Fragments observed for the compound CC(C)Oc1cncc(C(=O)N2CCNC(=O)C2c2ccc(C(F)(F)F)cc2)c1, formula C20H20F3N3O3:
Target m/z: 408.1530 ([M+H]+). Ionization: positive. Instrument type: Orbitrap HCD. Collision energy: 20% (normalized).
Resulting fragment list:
165.066[9] C8H9N2O2+, 346.100[16] C17H14F2N3O3+, 366.105[100] C17H15F3N3O3+, 408.153[100] C20H21F3N3O3+
